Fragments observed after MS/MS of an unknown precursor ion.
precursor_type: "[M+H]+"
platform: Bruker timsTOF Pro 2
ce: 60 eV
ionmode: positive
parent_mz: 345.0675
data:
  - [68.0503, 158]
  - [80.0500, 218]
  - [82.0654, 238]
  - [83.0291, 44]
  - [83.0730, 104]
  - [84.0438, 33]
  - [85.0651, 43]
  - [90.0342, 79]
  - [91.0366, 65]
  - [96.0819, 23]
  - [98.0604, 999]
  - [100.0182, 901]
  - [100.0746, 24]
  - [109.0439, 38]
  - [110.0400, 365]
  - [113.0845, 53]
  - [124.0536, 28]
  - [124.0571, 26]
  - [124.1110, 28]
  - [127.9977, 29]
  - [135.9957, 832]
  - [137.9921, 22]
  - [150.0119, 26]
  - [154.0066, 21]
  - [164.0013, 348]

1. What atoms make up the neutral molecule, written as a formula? C14H17ClN2O4S
2. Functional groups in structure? methoxy, nitrile, sulfonamide, benzene ring, pyrrolidine, aryl chloride
3. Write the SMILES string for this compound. COCC1CC(OC)CN1S(=O)(=O)c1ccc(C#N)c(Cl)c1
